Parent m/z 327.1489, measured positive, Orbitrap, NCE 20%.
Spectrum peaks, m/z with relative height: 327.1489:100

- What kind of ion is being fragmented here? [M+H]+
- Formula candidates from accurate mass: C22H18N2O (-0.9 ppm), C9H17F3N8O2 (-3.2 ppm), C12H27N2O4PS (-4.0 ppm), C10H21F2N6O2P (-4.7 ppm); 22 CHNOPSFCl formulas within 5 ppm
- State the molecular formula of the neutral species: C22H18N2O
